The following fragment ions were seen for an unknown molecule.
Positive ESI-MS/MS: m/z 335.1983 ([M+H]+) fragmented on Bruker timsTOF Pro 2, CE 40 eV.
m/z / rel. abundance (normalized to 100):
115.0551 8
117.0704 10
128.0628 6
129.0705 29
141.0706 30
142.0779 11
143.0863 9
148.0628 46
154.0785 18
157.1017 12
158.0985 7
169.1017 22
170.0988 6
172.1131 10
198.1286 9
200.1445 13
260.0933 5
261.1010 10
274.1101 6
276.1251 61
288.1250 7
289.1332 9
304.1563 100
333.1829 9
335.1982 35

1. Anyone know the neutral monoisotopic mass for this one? 334.1906
2. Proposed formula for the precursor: C19H23N6+
3. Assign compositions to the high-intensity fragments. 304.1563 C18H18N5+; 276.1251 C16H14N5+; 148.0628 C6H6N5+
4. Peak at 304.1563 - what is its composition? C18H18N5+
5. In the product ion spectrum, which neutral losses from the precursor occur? CH5N (methylamine) to 304.1563
6. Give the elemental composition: C19H22N6
7. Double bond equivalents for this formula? 12
8. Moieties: tertiary amine; aniline nitrogen; benzene ring; piperidine; pyrazole; pyrimidine
9. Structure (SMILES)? c1cccc2c1C1(CCN(C)CC1)CN(c1ncnc3[nH]ncc13)C2
